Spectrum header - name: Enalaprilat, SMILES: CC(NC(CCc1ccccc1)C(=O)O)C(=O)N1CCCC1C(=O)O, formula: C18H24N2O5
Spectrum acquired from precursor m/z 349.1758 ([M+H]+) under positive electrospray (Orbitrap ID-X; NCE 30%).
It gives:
44.050 / 3 | 70.065 / 2 | 102.055 / 22 | 116.071 / 13 | 117.070 / 8 | 134.096 / 7 | 160.112 / 24 | 178.123 / 3 | 206.118 / 100 | 303.171 / 13
